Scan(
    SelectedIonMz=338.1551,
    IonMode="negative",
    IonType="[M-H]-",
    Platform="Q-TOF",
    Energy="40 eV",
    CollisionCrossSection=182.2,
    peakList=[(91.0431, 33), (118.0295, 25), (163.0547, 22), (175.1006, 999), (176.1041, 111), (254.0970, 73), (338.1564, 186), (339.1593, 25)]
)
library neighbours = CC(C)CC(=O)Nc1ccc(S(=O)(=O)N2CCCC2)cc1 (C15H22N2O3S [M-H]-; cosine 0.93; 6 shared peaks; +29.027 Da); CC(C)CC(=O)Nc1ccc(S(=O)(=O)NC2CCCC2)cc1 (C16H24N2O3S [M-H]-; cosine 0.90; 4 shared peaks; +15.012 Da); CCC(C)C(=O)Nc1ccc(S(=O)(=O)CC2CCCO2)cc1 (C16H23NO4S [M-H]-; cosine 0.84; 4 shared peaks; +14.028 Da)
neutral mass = 339.1617
candidate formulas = C9H25N9OS2 (+0.1 ppm), C16H25N3O3S (+2.1 ppm), C11H26ClN7OS (+4.6 ppm), C14H22FN7S (-5.2 ppm), C21H25NOS (-9.8 ppm); 42 CHNOPSFCl formulas within 10 ppm
formula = C16H25N3O3S
precursor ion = C16H24N3O3S-
smiles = CC(C)CC(=O)Nc1cccc(S(=O)(=O)N2CCN(C)CC2)c1
name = 3-methyl-N-{3-[(4-methylpiperazin-1-yl)sulfonyl]phenyl}butanamide
